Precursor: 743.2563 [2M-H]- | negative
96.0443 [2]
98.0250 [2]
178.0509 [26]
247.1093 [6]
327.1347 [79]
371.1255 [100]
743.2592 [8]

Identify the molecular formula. C19H20N2O6. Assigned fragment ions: 371.1255 C19H19N2O6-; 327.1347 C18H19N2O4-; 247.1093 C13H15N2O3-; 178.0509 C9H8NO3-. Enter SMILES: COc1ccc(CN2CC(C(=O)NCc3ccc(C(=O)O)o3)CC2=O)cc1. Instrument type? Bruker timsTOF Pro 2. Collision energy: 20/40/60 eV combined. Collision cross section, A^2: 253.3.
